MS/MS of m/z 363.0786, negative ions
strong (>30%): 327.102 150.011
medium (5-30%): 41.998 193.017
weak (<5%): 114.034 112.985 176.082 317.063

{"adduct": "[M+Cl]-", "neutral_mass": "328.1091", "formula": "C17H17ClN4O", "fragments": "327.102 C17H16ClN4O-; 150.011 C8H5ClN-; 41.998 CNO-", "neutral_losses": "ClH (hydrogen chloride) to 327.102", "smiles": "O=C(c1cc2cc(Cl)ccc2[nH]1)N1CCCCC1c1ncc[nH]1", "instrument": "Orbitrap ID-X", "collision_energy": "merged NCE 15/20/60"}
